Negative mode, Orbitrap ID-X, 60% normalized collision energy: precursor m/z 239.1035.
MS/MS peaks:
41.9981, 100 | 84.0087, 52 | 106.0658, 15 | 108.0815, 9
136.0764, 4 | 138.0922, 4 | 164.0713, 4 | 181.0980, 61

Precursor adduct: [M-H]-. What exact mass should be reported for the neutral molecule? 240.1110. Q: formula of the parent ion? C11H15N2O4-. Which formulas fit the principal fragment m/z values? 181.0980 C9H13N2O2-, 108.0815 C7H10N-, 106.0658 C7H8N-, 84.0087 C3H2NO2-, 41.9981 CNO-. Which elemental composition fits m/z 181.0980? C9H13N2O2-. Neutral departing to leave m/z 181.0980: C2H2O2. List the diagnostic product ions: 41.9981 = cyanate. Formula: C11H16N2O4. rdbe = 5. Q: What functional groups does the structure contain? carboxylic acid; imide; urea. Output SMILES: CN1C(=O)N(CC(=O)O)C(=O)C12CCCCC2.
